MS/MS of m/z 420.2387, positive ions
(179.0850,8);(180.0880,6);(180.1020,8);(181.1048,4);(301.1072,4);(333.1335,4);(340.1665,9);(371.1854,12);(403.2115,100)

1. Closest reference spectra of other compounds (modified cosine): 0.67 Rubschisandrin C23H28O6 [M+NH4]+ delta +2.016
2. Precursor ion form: [M+NH4]+
3. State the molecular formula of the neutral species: C23H30O6
4. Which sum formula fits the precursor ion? C23H34NO6+
5. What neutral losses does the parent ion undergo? H3N (ammonia from the adduct) to 403.2115
6. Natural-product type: Shikimates and Phenylpropanoids; Lignans; Dibenzocyclooctadienes lignans
7. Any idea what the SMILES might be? COc1cc2c(c(O)c1OC)-c1c(cc(OC)c(OC)c1OC)CC(C)C(C)C2
8. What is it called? Schisanhenol
9. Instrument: Orbitrap ID-X
10. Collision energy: 20% (normalized)
